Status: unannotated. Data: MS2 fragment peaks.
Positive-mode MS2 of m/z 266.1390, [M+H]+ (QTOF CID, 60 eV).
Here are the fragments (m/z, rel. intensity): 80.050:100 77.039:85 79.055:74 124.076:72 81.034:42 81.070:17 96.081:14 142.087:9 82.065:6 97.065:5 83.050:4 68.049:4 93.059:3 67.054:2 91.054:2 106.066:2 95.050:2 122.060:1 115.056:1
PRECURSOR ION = C14H20NO4+
FORMULA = C14H19NO4
GROUPS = carboxylic acid; amide; pyrrolidine
SMILES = OC(=O)C1CC2CCC1N2C(=O)C1CC2CCC1O2
